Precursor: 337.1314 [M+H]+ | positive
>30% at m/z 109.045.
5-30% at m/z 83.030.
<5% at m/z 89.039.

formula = C15H17FN4O4
fragments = 109.045 C7H6F+
diagnostic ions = 109.045 = fluorobenzyl
smiles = COC(C)(C(=O)O)C(=O)Nc1nnn(Cc2ccccc2F)c1C
instrument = Bruker timsTOF Pro 2
collision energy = 60 eV
ccs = 178.8
